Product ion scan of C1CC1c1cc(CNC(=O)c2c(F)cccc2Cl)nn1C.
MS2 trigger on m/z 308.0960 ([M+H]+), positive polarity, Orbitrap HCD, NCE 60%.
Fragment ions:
30-100%:
135.092 [C8H11N2+]
5-30%:
94.065, 67.054
0-5%:
156.985 [C7H3ClFO+], 135.044, 95.073, 95.049, 91.054, 68.049
